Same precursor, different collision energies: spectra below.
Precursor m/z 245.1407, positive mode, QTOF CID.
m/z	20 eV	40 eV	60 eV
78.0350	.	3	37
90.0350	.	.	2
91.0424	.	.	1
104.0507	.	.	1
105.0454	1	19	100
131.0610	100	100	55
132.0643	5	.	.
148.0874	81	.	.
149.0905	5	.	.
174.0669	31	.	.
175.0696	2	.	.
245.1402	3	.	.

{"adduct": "[M+H]+", "formula": "C13H16N4O", "smiles": "c12ccccn1cc(CNC(=O)NCC(=C)C)n2"}
